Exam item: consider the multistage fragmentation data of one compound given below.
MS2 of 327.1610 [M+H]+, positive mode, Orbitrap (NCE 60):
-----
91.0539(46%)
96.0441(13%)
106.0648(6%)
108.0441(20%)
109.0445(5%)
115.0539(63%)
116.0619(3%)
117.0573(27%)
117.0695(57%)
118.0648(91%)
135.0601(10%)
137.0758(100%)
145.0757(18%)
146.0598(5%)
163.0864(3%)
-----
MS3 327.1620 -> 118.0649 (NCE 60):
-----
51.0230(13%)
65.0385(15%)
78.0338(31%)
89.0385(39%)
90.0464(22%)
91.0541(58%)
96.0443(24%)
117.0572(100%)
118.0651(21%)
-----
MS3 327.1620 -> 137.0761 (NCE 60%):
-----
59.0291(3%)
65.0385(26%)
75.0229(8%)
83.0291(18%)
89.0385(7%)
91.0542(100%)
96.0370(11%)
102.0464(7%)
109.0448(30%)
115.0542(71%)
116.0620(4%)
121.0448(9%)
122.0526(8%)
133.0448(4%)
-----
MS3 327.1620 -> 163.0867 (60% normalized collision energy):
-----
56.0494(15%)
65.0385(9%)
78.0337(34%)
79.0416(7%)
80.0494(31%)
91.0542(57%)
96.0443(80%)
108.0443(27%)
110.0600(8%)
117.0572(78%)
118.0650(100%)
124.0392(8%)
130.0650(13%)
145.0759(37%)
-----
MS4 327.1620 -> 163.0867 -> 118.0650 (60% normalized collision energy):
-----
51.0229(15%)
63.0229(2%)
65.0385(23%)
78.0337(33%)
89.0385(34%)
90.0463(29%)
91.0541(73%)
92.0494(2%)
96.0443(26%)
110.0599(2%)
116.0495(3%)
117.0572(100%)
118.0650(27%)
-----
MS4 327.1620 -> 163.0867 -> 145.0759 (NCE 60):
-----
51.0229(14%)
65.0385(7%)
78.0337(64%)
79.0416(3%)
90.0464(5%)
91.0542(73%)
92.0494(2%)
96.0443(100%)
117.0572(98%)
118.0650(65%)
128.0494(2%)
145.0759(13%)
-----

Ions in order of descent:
C18H20FN4O+ -(C9H10N4O)-> C9H10F+
1. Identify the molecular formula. C18H19FN4O
2. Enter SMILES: c1cccnc1C(O)Cc1cn(C(C)c2ccc(F)cc2C)nn1
